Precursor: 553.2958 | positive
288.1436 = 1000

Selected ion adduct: [2M+Na]+
Neutral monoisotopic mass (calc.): 265.1539
Formula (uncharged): C12H19N5O2
Exercise: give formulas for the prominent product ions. 288.1436 C12H19N5NaO2+
Instrument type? Bruker timsTOF Pro 2
Collision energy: 20/40/60 eV combined
Collision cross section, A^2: 225.4
